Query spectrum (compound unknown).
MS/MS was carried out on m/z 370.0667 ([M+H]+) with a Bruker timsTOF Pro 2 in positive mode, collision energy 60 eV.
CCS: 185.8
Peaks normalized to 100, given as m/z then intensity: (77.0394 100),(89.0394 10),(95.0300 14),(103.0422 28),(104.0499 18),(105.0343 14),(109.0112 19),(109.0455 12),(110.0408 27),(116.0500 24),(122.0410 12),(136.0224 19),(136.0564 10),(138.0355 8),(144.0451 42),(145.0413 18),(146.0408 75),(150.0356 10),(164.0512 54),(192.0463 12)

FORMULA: C18H12FN3O3S
GROUPS: imide; thioether; benzene ring; aryl fluoride
SMILES: O=C1CC(Sc2nnc(-c3ccccc3)o2)C(=O)N1c1ccccc1F
